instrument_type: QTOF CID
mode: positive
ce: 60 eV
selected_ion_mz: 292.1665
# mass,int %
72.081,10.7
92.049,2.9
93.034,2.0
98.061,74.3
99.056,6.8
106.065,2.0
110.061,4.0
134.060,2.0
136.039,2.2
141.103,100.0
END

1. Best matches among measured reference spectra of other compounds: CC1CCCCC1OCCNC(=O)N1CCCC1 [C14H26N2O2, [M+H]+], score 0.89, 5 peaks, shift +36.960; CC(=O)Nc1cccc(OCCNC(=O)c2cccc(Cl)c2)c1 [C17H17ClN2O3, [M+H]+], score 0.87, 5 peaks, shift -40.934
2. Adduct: [M+H]+
3. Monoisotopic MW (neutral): 291.1583
4. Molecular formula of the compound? C15H21N3O3
5. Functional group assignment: amide; urea; benzene ring; pyrrolidine
6. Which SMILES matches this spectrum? CC(=O)Nc1cccc(OCCNC(=O)N2CCCC2)c1
